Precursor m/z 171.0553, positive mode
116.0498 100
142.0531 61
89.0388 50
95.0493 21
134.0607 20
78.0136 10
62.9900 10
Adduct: [M+H-H2O]+
Candidate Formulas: C10H8N2O2 (+0.1 ppm), C7H12ClF3 (+3.3 ppm), C5H9ClN6 (+4.6 ppm), C5H11F3N2S (-4.9 ppm)
Formula: C10H8N2O2
Fragments: 142.0531 C9H6N2+
Groups: carboxylic acid; benzene ring; pyrazole
Smiles: OC(=O)c1ccn(-c2ccccc2)n1
Name: 1-phenyl-1H-pyrazole-3-carboxylic acid
Instrument: Orbitrap ID-X
Collision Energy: NCE 45%
